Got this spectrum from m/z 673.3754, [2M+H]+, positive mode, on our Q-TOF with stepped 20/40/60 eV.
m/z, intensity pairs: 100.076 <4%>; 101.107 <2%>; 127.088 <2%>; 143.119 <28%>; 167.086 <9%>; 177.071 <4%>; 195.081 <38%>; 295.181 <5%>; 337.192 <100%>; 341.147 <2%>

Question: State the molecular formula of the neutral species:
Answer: C21H24N2O2
Question: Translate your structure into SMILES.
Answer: CC(=O)N1CCCN(C(=O)C2CC2c2cccc3ccccc23)CC1
